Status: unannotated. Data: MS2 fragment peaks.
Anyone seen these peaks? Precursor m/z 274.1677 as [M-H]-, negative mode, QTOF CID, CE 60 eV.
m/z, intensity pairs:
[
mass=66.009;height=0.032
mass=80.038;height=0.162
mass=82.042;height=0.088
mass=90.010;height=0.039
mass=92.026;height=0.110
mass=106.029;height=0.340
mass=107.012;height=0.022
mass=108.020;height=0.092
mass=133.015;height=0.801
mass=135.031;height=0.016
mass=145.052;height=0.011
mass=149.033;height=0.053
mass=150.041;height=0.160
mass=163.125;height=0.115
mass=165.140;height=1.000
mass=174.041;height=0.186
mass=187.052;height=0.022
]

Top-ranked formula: C14H21N5O. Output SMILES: CC(C)(C)C1CCCC1Nc1nc(=O)c2cn[nH]c2[nH]1.
